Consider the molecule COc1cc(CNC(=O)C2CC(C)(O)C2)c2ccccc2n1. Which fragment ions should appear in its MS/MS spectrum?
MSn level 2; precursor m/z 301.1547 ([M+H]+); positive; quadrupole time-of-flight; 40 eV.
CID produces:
<Mz>95.0489 130.0651 142.0653 144.0808 160.0759 172.0631 172.0761 187.0868 188.0940 243.1131</Mz>
<rel_int>20 21 23 40 53 18 100 73 59 87</rel_int>
<assignment>"C6H7O+" "C9H8N+" "C10H8N+" "C10H10N+" "C10H10NO+" "C10H8N2O+" "C11H10NO+" "C11H11N2O+" "C11H12N2O+" "C14H15N2O2+"</assignment>
Ion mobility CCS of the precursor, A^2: 170.5
